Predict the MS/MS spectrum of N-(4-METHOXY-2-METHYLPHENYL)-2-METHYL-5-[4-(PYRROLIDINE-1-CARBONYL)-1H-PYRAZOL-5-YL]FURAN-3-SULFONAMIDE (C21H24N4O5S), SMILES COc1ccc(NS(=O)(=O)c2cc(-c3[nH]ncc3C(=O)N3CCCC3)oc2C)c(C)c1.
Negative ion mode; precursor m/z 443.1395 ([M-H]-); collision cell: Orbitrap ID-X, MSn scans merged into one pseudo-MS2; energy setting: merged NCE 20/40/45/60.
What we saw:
# >30%
121.053 164.083 243.101 244.109
# 5-30%
64.007 145.041 172.028 242.093
